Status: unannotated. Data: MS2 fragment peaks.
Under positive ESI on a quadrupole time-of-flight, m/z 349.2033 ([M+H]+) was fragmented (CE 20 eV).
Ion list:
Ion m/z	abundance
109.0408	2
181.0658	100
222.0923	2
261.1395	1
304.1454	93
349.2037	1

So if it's [M+H]+, the molecule itself is 349.2033 - 1.0073 = 348.1960 Da.
How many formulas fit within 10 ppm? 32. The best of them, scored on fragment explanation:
C18H25FN4O2 -0.4 ppm, 100%
C21H24N4O +2.9 ppm, 100%
C10H24N10O4 -6.2 ppm, 100%
Candidates C21H24N4O and C10H24N10O4 share identical fragment coverage; final call C21H24N4O (+2.9 ppm, RDBE 12).
Assign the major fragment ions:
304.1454 C19H18N3O+, loss of dimethylamine or ethylamine (C2H7N)
181.0658 C13H9O+, loss of C8H16N4
Likely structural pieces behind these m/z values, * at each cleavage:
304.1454 *C(CNC(=O)c1ccc(-c2ccccc2)cc1)c1cnn(C)c1
181.0658 *C(=O)c1ccc(-c2ccccc2)cc1
This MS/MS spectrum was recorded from n1(C)cc(C(CNC(=O)c2ccc(-c3ccccc3)cc2)N(C)C)cn1, which has the formula C21H24N4O.
